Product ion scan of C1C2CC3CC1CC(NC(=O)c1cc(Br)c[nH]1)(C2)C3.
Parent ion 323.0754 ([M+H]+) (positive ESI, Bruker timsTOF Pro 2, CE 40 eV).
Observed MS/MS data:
79.0552 34 C6H7+
93.0708 69 C7H9+
107.0863 65 C8H11+
135.1175 999 C10H15+
Collision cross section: 170.1
